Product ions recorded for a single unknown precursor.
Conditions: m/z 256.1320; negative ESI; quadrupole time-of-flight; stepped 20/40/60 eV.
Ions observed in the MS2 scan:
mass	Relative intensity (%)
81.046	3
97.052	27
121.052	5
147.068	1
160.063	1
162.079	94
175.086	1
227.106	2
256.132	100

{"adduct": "[M-H]-", "neutral_mass": "257.1389", "fragments": "162.079 C7H8N5-, 81.046 C4H5N2-", "formula": "C12H15N7", "rdbe": "9", "smiles": "Cc1cc(NCCc2cc[nH]n2)n2nc(C)nc2n1"}
